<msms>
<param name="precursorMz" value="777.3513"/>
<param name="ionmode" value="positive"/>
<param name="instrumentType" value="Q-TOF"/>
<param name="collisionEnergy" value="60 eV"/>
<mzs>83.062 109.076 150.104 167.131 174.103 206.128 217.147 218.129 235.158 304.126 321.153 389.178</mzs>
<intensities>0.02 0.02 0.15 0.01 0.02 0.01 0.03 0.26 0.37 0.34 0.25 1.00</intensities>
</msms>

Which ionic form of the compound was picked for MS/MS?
[2M+H]+
If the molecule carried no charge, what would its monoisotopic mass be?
388.1711
Molecular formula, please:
C20H22F2N4O2
Which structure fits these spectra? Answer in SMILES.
Cn1ccnc1C1CN(C(=O)Cc2cc(F)ccc2F)CC1NC(=O)C1CC1
